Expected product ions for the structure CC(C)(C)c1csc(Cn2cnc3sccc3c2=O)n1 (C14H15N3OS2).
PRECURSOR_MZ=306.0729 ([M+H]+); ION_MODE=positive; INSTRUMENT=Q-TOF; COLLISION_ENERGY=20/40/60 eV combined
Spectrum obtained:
strong (>30%): 306.073 [C14H16N3OS2+] 154.069 [C8H12NS+]
medium (5-30%): 139.046 [C7H9NS+] 113.043 99.027 93.070
weak (<5%): 127.058 108.081 91.055 79.055 77.039
Ion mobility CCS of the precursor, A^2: 168.0
